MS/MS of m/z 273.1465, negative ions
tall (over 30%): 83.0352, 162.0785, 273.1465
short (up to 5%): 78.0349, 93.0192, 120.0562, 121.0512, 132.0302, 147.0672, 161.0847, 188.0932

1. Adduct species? [M-H]-
2. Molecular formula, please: C13H18N6O
3. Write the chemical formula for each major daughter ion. 188.0932 C9H10N5-, 162.0785 C7H8N5-, 161.0847 C8H9N4-
4. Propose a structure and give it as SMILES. N1(C)CCC(Nc2cc(CC)nc3ncnn23)CC1=O
5. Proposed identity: 4-({5-ethyl-[1,2,4]triazolo[1,5-a]pyrimidin-7-yl}amino)-1-methylpiperidin-2-one
6. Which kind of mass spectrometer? Bruker timsTOF Pro 2
7. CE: stepped 20/40/60 eV
8. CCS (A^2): 170.5
